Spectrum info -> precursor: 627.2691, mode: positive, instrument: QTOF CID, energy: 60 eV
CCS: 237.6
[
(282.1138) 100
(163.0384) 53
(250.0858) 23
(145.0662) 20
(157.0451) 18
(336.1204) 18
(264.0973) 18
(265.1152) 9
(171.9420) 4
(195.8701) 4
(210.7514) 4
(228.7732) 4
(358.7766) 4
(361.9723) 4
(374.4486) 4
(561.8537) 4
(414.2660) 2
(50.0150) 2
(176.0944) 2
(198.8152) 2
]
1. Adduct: [2M+H]+
2. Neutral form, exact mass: 313.1314
3. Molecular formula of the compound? C18H19NO4
4. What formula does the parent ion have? C36H39N2O8+
5. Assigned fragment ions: 282.1138 C17H16NO3+, 250.0858 C16H12NO2+, 163.0384 C9H7O3+
6. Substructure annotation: ester, amide, methoxy, benzene ring
7. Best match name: methyl 3-{[3-(1-methoxyethyl)phenyl]carbamoyl}benzoate
8. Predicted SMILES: COC(=O)c1cccc(C(=O)Nc2cccc(C(C)OC)c2)c1
